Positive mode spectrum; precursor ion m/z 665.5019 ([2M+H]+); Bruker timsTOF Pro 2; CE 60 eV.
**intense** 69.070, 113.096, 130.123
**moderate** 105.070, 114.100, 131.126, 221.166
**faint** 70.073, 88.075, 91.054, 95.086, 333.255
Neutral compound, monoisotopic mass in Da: 332.2464
Any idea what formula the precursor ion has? C40H65N4O4+
Write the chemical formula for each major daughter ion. 130.123 C7H16NO+, 113.096 C7H13O+, 69.070 C5H9+
The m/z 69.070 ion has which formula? C5H9+
Class-specific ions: 91.054 = benzyl/tropylium
Give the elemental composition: C20H32N2O2
In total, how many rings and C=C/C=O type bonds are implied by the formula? 6
What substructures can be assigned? urea, benzene ring
Canonical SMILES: CC1CC(NC(=O)NC(Cc2ccccc2)C(C)(C)C)CC(C)O1
